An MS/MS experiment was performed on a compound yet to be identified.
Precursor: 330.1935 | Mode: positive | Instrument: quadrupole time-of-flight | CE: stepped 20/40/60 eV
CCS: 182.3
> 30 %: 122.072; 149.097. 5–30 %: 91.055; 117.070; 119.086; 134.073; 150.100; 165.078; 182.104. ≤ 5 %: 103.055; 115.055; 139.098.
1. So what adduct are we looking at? [M+H]+
2. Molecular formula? C17H23N5O2
3. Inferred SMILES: COc1ccc(C)cc1C(C)NC(=O)NCCNc1ncccn1
